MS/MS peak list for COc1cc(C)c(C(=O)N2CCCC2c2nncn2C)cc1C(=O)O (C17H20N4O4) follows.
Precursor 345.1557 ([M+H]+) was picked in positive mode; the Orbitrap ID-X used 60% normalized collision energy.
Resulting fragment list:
[193.0497, 100]
[105.0335, 36]
[179.0341, 32]
[165.0548, 21]
[133.0284, 16]
[91.0542, 14]
[137.0597, 7]
[151.0390, 7]
[95.0491, 6]
[109.0648, 6]
[175.0393, 6]
[147.0441, 5]
[161.0233, 4]
[150.0312, 4]
[93.0335, 3]
[77.0386, 3]
